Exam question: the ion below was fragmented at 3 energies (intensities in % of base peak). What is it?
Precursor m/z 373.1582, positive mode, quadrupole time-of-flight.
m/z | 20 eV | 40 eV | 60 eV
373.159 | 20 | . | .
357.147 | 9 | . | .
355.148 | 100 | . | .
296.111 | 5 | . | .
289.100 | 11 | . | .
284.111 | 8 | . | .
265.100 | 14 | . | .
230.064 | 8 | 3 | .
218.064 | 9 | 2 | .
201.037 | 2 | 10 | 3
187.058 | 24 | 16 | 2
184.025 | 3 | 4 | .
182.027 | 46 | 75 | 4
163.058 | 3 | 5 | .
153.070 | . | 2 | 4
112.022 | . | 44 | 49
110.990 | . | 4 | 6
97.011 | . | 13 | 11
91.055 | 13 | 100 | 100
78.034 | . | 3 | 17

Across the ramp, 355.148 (C20H23N2O2S+) is the base peak at the low end and 91.055 (C7H7+) at the high end.
1. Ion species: [M+H]+
2. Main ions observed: 355.148 C20H23N2O2S+; 289.100 C15H17N2O2S+; 265.100 C13H17N2O2S+; 182.027 C8H8NO2S+; 112.022 C5H6NS+; 97.011 C5H5S+; 91.055 C7H7+; 78.034 C5H4N+
3. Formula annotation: C20H24N2O3S
4. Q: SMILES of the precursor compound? C(O)C1(CN(Cc2ccccc2)C(=O)c2ccc(CNC(C)=O)s2)CC1
